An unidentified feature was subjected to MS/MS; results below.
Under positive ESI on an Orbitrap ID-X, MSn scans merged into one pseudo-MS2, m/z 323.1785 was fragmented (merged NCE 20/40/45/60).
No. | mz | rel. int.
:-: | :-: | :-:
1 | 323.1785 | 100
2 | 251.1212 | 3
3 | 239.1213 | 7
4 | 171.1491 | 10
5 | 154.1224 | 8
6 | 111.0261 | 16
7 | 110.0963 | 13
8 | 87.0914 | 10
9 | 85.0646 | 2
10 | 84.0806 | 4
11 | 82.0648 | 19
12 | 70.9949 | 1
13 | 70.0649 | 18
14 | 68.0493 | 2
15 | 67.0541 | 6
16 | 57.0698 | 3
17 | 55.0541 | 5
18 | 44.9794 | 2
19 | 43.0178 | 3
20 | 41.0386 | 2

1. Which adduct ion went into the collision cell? [M+H]+
2. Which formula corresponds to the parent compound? C17H26N2O2S
3. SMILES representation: N1(C2CCOCC2)CCC(NC(=O)CCc2sccc2C)C1
4. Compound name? 3-(3-Methylthiophen-2-yl)-N-[1-(oxan-4-yl)pyrrolidin-3-yl]propanamide
